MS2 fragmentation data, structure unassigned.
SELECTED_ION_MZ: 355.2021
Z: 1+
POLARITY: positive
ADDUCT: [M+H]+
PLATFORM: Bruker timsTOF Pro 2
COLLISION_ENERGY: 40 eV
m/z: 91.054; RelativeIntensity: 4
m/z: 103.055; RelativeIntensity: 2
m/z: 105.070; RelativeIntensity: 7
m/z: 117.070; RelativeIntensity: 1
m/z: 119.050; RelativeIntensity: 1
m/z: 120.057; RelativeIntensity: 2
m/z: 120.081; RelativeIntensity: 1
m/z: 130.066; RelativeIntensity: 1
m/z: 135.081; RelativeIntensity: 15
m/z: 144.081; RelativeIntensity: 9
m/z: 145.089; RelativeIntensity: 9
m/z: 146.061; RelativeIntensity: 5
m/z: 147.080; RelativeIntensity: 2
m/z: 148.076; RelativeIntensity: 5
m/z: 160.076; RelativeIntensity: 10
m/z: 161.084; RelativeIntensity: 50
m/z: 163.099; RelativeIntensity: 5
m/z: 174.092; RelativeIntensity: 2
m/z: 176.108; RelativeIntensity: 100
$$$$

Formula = C21H26N2O3
Name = 2-[(5-methoxy-2,3-dihydro-1H-inden-4-yl)amino]-N-{[4-(methoxymethyl)phenyl]methyl}acetamide
Smiles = COCc1ccc(CNC(=O)CNc2c(OC)ccc3c2CCC3)cc1
